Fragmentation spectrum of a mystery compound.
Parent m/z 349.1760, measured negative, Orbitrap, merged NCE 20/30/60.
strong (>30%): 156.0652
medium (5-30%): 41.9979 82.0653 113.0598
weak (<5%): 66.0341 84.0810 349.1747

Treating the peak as [M-H]- leaves a neutral of 349.1760 + 1.0073 = 350.1833 Da.
5 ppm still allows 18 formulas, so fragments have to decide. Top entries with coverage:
C13H27ClN6O3 -0.1 ppm, 100%
C12H27N6O4P +0.4 ppm, 100%
C11H23FN8O4 +1.8 ppm, 100%
C18H26N2O5 -2.6 ppm, 100%
Candidate C18H26N2O5 preferred (-2.6 ppm, RDBE 7); candidates such as C13H27ClN6O3 achieve the same coverage only with more heteroatom kinds.
Assigned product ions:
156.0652 C7H10NO3-, loss of C11H15NO2
113.0598 C6H9O2-, loss of C12H16N2O3
82.0653 C5H8N-, loss of C13H17NO5
66.0341 C4H4N-, loss of C14H21NO5
41.9979 CNO-, loss of C17H25NO4; cyanate
Observed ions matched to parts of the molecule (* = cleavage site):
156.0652 *C(=O)NC(CC(C)C)C(=O)O
113.0598 *C(CC(C)C)C(=O)O
82.0653 *NC(*)CC(C)C
Conclusion: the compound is COc1cc2c(cc1OC)CN(C(=O)NC(CC(C)C)C(=O)O)CC2, formula C18H26N2O5.
